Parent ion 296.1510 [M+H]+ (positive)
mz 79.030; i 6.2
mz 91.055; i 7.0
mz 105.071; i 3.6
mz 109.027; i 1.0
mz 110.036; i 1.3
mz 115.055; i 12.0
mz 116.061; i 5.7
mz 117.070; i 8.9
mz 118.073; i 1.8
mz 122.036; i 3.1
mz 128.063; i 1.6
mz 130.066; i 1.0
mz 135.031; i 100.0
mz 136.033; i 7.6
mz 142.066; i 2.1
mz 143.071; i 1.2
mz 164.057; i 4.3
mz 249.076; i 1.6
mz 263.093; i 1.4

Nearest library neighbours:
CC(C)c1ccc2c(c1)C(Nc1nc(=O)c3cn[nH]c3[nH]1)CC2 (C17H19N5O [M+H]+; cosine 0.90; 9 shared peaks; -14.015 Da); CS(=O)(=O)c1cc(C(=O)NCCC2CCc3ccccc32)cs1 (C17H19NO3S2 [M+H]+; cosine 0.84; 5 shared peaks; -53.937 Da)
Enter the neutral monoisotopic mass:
295.1433
Formula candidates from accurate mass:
C13H26FNOS2 (-0.9 ppm), C16H17N5O (+1.4 ppm), C10H19F2N5O3 (-6.3 ppm), C11H23FN3O3P (-8.1 ppm), C10H22ClN5O3 (+8.8 ppm); 19 CHNOPSFCl formulas within 10 ppm
What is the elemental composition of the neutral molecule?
C16H17N5O
Exercise: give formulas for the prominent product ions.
164.057 C6H6N5O+, 135.031 C5H3N4O+, 117.070 C9H9+, 115.055 C9H7+, 105.071 C8H9+, 91.055 C7H7+
Structure, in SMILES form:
CCc1ccc2c(c1)CN(c1nc(=O)c3cn[nH]c3[nH]1)CC2
Name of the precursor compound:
6-(7-ethyl-1,2,3,4-tetrahydroisoquinolin-2-yl)-1H,4H,7H-pyrazolo[3,4-d]pyrimidin-4-one
Instrument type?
Bruker timsTOF Pro 2
Which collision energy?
60 eV
CCS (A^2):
175.2
